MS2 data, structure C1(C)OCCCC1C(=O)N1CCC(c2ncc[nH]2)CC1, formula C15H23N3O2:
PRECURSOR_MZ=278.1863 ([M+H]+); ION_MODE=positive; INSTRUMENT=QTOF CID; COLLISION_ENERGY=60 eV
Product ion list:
**above 30% of base peak** 135.092 [C8H11N2+] / 107.060 [C6H7N2+] / 82.065 [C5H8N+] / 119.061 [C7H7N2+] / 120.068 [C7H8N2+]
**5-30%** 150.104 [C8H12N3+] / 152.118 [C8H14N3+] / 81.045 [C4H5N2+]
